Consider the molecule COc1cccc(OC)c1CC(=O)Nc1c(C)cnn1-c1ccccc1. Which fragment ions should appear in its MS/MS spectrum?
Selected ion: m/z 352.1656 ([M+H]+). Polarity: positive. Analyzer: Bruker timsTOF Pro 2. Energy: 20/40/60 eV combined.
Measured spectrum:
352.1665		0.82 C20H22N3O3+
174.1035		1.00 C10H12N3+
159.0796		0.03
157.0765		0.06 C10H9N2+
151.0759		0.16 C9H11O2+
147.0921		0.06
132.0697		0.09
130.0657		0.20 C9H8N+
121.0650		0.02 C8H9O+
120.0812		0.05 C8H10N+
119.0611		0.07
103.0544		0.02 C8H7+
93.0705		0.02 C7H9+
92.0522		0.02
91.0546		0.14 C7H7+
77.0387		0.03 C6H5+
Ion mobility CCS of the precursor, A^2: 179.3
